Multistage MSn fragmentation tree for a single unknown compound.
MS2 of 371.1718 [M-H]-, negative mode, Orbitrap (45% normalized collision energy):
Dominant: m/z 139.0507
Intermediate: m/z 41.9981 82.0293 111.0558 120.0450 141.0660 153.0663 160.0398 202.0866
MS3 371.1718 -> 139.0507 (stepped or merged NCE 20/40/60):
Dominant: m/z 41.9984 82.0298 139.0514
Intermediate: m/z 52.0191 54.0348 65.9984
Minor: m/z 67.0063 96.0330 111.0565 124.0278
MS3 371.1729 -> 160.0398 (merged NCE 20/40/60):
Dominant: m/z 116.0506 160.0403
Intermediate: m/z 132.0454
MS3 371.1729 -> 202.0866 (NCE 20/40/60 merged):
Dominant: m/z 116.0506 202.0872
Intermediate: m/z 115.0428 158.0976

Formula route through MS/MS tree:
C19H23N4O4- -(C13H16N2O2)-> C6H7N2O2-
C19H23N4O4- -(C10H17N3O2)-> C9H6NO2-
C19H23N4O4- -(C7H11N3O2)-> C12H12NO2-
Proposed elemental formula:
C19H24N4O4
Resolved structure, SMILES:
CC(C)C(NC(=O)c1ccccc1)C(=O)NCc1cc(=O)n(C)c(=O)n1C
